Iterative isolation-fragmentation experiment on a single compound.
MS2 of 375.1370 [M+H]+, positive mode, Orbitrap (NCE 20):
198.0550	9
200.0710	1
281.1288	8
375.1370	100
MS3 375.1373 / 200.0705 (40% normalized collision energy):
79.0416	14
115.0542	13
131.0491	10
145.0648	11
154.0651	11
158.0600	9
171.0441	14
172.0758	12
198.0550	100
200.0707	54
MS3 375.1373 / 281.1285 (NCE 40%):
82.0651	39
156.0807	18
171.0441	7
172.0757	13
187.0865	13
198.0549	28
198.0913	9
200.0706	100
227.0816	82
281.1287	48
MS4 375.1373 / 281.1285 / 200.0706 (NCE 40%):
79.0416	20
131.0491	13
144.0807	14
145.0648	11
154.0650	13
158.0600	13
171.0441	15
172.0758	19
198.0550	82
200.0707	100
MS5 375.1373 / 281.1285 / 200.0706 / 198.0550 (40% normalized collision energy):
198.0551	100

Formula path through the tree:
C19H23N2O4S+, minus C7H13NO2S gives C12H10NO2+
C19H23N2O4S+, minus C2H6O2S gives C17H17N2O2+, minus C5H7N gives C12H10NO2+, minus H2 gives C12H8NO2+
formula	C19H22N2O4S
smiles	CCS(=O)(=O)C1CCN(C(=O)c2cnccc2Oc2ccccc2)CC1
